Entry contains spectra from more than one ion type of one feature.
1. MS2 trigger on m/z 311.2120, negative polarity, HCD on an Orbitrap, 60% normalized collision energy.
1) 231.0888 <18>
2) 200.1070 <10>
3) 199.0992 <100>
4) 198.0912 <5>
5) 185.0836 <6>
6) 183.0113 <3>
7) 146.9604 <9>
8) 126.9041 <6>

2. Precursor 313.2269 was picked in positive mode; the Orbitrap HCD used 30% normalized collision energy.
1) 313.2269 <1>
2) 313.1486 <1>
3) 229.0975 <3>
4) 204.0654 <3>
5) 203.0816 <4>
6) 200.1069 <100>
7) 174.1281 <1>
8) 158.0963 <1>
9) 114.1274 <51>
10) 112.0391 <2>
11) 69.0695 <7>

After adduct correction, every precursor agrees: 312.2193 from 311.2120 as [M-H]-; 312.2196 from 313.2269 as [M+H]+.
- Proposed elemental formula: C20H28N2O
- Fragment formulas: from the [M-H]- precursor, 200.1070 C13H14NO-, 199.0992 C13H13NO-, 198.0912 C13H12NO-, 185.0836 C12H11NO-
- Top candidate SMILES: CCc1ccc2[nH]c(C)c(CN3CCCCC3CC)c(=O)c2c1
